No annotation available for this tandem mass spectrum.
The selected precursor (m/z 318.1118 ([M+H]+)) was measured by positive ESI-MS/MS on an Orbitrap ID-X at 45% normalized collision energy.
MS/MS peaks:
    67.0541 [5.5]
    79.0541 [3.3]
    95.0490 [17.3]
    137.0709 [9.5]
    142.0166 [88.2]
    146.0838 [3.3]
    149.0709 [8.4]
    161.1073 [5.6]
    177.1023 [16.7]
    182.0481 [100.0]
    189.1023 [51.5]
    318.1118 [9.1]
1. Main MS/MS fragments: 189.1023 C11H13N2O+; 182.0481 C8H9ClN3+; 142.0166 C5H5ClN3+
2. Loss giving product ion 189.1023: C4H4ClN3
3. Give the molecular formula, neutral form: C15H16ClN5O
4. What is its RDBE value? 10
5. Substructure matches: aniline nitrogen, pyrimidine, aryl chloride
6. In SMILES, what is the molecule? O=c1ccc(C2CC2)nn1CC1CN(c2ncc(Cl)cn2)C1
